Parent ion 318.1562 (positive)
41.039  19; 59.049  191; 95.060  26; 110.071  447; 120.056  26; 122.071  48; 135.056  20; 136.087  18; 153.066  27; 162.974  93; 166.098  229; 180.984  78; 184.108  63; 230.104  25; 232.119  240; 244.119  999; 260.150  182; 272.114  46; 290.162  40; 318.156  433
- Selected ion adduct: [M+H]+
- Suggest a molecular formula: C15H19N5O3
- Inferred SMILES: CCOCC(=O)Nc1cc(C)nn1-c1nc(=O)c2c([nH]1)CCC2
- MS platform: Orbitrap ID-X
- Which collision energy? 30% (normalized)
